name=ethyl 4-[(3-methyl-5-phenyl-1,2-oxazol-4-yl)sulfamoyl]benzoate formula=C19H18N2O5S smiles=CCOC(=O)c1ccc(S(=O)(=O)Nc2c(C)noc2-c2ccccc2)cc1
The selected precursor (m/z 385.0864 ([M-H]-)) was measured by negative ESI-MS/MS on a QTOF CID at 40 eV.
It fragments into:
92.028 | 36 = C6H4O-
93.035 | 27 = C6H5O-
120.023 | 94 = C7H4O2-
136.017 | 46
137.024 | 85
149.061 | 694 = C9H9O2-
165.056 | 999
213.024 | 125 = C9H9O4S-
Collision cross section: 184.3
